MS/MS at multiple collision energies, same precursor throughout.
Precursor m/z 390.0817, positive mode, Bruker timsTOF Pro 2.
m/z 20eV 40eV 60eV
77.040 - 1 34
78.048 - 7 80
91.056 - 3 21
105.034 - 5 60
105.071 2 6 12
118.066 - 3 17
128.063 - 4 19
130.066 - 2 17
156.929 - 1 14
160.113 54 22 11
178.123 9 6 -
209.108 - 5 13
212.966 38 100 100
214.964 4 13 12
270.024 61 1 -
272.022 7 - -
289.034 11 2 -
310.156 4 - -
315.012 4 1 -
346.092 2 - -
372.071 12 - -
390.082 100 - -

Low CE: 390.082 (C18H21BrN3O2+) most intense. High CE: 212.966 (C7H6BrN2O+) most intense.
1. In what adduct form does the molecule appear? [M+H]+
2. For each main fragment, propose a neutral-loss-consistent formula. 372.071 C18H19BrN3O+; 270.024 C10H13BrN3O+; 212.966 C7H6BrN2O+; 160.113 C11H14N+; 130.066 C9H8N+; 128.063 C10H8+; 118.066 C8H8N+; 105.071 C8H9+
3. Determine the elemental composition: C18H20BrN3O2
4. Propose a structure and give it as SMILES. CC1CN(C(=O)c2[nH]nc(C3CC3)c2Br)CC(c2ccccc2)O1
